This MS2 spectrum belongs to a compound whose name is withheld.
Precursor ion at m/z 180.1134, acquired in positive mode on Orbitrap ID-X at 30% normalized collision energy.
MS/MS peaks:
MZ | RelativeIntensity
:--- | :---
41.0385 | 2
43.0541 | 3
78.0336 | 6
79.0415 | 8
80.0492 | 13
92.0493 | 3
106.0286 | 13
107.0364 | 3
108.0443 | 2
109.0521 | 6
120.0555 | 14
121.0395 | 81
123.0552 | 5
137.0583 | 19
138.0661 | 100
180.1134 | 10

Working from [M+H]+: M = 180.1134 - 1.0073 = 179.1061 Da.
5 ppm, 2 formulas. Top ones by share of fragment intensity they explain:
C9H13N3O +1.5 ppm, 100%
C6H14FN3O2 -4.9 ppm, 2%
Fragment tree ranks C9H13N3O first (+1.5 ppm, RDBE 5).
My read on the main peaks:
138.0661 C6H8N3O+, loss of propene (C3H6)
137.0583 C6H7N3O+, loss of C3H7
121.0395 C6H5N2O+, loss of C3H9N
120.0555 C6H6N3+, loss of C3H8O
80.0492 C5H6N+, loss of C4H8N2O
Hit: iproniazid, C9H13N3O, CC(C)NNC(=O)c1ccncc1
What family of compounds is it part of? Pyridinecarboxylic acids and derivatives
